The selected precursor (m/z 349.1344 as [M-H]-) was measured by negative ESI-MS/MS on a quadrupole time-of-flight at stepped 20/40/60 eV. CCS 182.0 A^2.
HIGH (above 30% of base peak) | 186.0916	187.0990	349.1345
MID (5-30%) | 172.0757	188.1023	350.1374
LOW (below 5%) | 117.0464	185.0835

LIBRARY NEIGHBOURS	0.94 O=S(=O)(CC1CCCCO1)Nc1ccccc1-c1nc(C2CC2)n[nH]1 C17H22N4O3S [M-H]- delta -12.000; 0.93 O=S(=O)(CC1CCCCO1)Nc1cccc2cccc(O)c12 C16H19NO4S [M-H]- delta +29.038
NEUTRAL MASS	350.1413
CANDIDATE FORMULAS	C16H22N4O3S (+1.2 ppm), C11H25F3N4OS2 (-1.5 ppm), C16H20ClFN6 (-1.5 ppm), C14H19FN8S (-5.9 ppm), C13H23ClF4N2O2 (+9.3 ppm); 73 CHNOPSFCl formulas within 10 ppm
FORMULA	C16H22N4O3S
SMILES	CCc1n[nH]c(-c2ccccc2NS(=O)(=O)CC2CCCCO2)n1
